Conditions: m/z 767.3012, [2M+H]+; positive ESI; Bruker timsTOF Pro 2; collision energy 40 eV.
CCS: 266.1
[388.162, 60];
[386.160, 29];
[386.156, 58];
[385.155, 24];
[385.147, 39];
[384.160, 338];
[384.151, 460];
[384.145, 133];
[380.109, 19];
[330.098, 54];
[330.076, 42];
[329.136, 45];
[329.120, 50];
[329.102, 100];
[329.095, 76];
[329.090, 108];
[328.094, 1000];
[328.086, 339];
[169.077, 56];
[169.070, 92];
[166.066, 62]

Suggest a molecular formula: C18H23F2N3O2S. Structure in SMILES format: Cc1nn(C(C)(C)C)c(C)c1S(=O)(=O)N1CCCc2ccc(F)c(F)c21.
